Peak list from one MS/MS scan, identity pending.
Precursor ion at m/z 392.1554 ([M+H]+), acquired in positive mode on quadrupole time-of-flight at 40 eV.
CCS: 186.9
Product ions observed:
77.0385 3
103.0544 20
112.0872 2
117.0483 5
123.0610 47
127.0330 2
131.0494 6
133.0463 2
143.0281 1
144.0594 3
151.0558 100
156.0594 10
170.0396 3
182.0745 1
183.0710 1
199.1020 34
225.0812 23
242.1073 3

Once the [M+H]+ adduct is accounted for, M = 392.1554 - 1.0073 = 391.1481 Da.
A 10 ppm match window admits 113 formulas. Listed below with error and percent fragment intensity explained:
C18H22FN5O2S +0.8 ppm, 100%
C15H23F2N5O3S -2.2 ppm, 100%
C16H27FN3O3PS -3.5 ppm, 100%
The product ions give C18H22FN5O2S and C15H23F2N5O3S the same support; formula: C18H22FN5O2S (+0.8 ppm, RDBE 10).
Subformula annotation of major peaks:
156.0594 C6H10N3S+, loss of C12H13FN2O2
151.0558 C9H8FO+, loss of C9H15N5OS
144.0594 C5H10N3S+, loss of C13H13FN2O2
131.0494 C9H7O+, loss of C9H16FN5OS
123.0610 C8H8F+, loss of C10H15N5O2S
103.0544 C8H7+, loss of C10H16FN5O2S
Substructure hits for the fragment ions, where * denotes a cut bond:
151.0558 *C1CCOc2c(F)cccc21
131.0494 *c1cccc2c1OCCC2*
Assigned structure CCc1nsc(N2CCN(C(=O)NC3CCOc4c(F)cccc43)CC2)n1; molecular formula C18H22FN5O2S.
